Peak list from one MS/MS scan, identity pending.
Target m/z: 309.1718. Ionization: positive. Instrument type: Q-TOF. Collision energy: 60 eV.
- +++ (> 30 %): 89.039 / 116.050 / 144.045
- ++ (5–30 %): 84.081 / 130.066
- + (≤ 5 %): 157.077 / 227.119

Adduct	[M+H]+
Formula	C18H20N4O
Smiles	c1c(C(=O)N2CCCC2Cn2cc(C)cn2)[nH]c2ccccc12
Name	2-{2-[(4-methyl-1H-pyrazol-1-yl)methyl]pyrrolidine-1-carbonyl}-1H-indole
